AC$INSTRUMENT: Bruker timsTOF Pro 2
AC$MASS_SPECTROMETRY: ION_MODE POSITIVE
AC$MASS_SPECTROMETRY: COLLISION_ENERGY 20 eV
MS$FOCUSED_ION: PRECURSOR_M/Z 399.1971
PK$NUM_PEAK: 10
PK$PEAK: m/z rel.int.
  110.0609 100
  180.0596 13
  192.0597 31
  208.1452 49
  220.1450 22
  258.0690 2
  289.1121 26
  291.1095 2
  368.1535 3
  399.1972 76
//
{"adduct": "[M+H]+", "neutral_mass": "398.1889", "formula": "C20H26N6OS", "precursor_ion": "C20H27N6OS+", "smiles": "CCc1nc(NCC2CC(=O)N(C)C2c2c(C)nn(C)c2C)c2ccsc2n1"}
